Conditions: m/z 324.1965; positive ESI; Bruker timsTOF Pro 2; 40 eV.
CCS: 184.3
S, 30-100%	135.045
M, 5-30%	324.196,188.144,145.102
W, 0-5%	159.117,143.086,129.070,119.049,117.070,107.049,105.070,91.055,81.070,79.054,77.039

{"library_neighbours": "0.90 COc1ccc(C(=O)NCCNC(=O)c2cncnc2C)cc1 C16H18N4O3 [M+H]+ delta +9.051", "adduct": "[M+H]+", "candidate_formulas": "C15H31Cl2N3 (-0.9 ppm), C21H25NO2 (+2.1 ppm), C11H23F2N7O2 (+3.4 ppm), C13H29N3O4S (+4.2 ppm), C15H27F2NO4 (-4.9 ppm); 22 CHNOPSFCl formulas within 10 ppm", "formula": "C21H25NO2", "fragments": "188.144 C13H18N+, 145.102 C11H13+, 135.045 C8H7O2+, 91.055 C7H7+", "diagnostic_ions": "91.055 = benzyl/tropylium, 77.039 = phenyl", "smiles": "CC1(c2ccccc2)CCCN(Cc2cccc(C(=O)O)c2)CC1"}
